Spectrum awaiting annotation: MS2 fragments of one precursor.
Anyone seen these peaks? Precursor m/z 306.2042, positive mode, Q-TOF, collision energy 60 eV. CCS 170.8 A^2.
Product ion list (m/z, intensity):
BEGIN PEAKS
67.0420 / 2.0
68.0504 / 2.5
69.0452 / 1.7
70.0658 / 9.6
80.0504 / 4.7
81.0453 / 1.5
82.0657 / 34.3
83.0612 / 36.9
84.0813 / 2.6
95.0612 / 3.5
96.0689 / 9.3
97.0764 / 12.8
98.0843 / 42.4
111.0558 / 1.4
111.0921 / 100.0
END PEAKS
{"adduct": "[M+H]+", "neutral_mass": "305.1964", "precursor_ion": "C14H24N7O+", "fragments": "111.0921 C6H11N2+; 98.0843 C5H10N2+; 97.0764 C5H9N2+; 83.0612 C4H7N2+; 82.0657 C5H8N+", "formula": "C14H23N7O", "rdbe": "7", "groups": "tertiary amine; piperazine", "smiles": "Cc1noc(C2CN(Cc3ncnn3C(C)C)CCN2C)n1"}
